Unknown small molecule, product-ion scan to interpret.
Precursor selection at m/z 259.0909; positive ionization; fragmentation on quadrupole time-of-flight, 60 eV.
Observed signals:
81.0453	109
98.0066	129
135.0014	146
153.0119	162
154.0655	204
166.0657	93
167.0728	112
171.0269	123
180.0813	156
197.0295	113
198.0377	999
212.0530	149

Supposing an [M+H]+ ion, M works out to 259.0909 - 1.0073 = 258.0836 Da.
Considering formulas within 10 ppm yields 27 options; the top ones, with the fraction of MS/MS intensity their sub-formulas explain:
C8H13F3N2O4 +3.4 ppm, 61%
C14H14N2OS +3.6 ppm, 100%
C6H18N4O3S2 +6.2 ppm, 78%
C8H17Cl2FN4 +8.5 ppm, 45%
C7H11FN8S +9.6 ppm, 81%
Unlike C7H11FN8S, C14H14N2OS can explain m/z 212.0530, namely as C13H10NS+.
C14H14N2OS accounts for the largest share of fragment intensity and is selected (+3.6 ppm, RDBE 9).
Top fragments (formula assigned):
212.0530 C13H10NS+, loss of CH5NO
198.0377 C12H8NS+, loss of C2H7NO
197.0295 C12H7NS+, loss of C2H8NO
153.0119 C6H5N2OS+, loss of C8H10
135.0014 C6H3N2S+, loss of C8H12O
Fragment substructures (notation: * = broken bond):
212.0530 *c1cccnc1Sc1ccc(C)c(C)c1
153.0119 *Sc1ncccc1C(N)=O
Answer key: 2-[(3,4-dimethylphenyl)sulfanyl]pyridine-3-carboxamide (C14H14N2OS); SMILES Cc1ccc(Sc2ncccc2C(N)=O)cc1C
